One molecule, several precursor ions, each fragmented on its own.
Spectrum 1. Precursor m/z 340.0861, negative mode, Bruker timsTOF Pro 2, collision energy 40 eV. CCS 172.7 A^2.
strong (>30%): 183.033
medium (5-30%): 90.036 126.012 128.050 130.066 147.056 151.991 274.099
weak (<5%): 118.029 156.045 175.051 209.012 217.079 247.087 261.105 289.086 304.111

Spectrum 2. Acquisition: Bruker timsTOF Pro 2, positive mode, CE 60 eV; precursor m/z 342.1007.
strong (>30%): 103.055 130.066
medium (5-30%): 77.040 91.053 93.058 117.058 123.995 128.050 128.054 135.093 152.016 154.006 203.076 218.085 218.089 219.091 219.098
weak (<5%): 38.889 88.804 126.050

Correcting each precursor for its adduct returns 341.0934 from 340.0861 as [M-H]-; 341.0934 from 342.1007 as [M+H]+.
Q: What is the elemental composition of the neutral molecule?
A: C18H16ClN3O2
Q: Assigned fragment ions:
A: from the [M-H]- precursor, 183.033 C8H8ClN2O-; 151.991 C7H3ClNO-; 128.050 C9H6N-; 126.012 C6H5ClN-; 90.036 C6H4N-
Q: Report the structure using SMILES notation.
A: CNC(=O)c1ccc(Cl)c(NC(=O)Cc2c[nH]c3ccccc23)c1
